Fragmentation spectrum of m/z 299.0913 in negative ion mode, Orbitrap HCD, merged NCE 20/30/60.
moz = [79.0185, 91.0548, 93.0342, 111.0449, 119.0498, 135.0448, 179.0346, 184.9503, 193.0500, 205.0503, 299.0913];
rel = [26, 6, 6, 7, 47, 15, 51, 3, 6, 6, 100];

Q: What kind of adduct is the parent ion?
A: [M-H]-
Q: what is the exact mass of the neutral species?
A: 300.0998
Q: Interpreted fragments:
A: 205.0503 C11H9O4-, 193.0500 C10H9O4-, 179.0346 C9H7O4-, 135.0448 C8H7O2-, 119.0498 C8H7O-, 111.0449 C6H7O2-, 93.0342 C6H5O-, 91.0548 C7H7-
Q: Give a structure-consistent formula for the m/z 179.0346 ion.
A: C9H7O4-
Q: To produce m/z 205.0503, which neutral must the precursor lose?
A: C6H6O
Q: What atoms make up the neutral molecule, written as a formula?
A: C17H16O5
Q: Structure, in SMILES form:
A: c1(C2CC(=O)c3c(O)c(C)c(O)c(C)c3O2)ccc(O)cc1
Q: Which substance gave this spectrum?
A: Farrerol
